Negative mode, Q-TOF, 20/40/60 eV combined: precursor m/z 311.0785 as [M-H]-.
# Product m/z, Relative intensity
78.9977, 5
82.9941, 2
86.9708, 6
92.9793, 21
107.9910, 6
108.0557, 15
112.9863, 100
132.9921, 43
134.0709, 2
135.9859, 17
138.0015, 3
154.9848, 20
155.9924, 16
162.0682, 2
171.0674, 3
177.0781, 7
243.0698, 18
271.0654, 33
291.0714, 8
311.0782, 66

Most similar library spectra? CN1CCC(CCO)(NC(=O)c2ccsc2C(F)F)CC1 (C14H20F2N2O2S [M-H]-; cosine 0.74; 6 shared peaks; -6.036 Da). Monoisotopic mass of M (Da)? 312.0856. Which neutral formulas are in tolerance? C13H14F2N4OS (+0.4 ppm), C8H18ClN6O3P (-2.8 ppm), C17H19Cl2F (+3.2 ppm); 57 CHNOPSFCl formulas within 10 ppm. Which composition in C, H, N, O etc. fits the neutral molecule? C13H14F2N4OS. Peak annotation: 271.0654 C13H11N4OS-, 135.9859 C6H2NOS-, 132.9921 C5H3F2S-, 112.9863 C5H2FS-, 92.9793 C5HS-. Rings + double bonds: 8. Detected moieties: amide; thiophene. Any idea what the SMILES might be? Cc1nc2n(n1)CC(NC(=O)c1ccsc1C(F)F)CC2. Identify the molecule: 2-(difluoromethyl)-N-{2-methyl-5H,6H,7H,8H-[1,2,4]triazolo[1,5-a]pyridin-6-yl}thiophene-3-carboxamide.
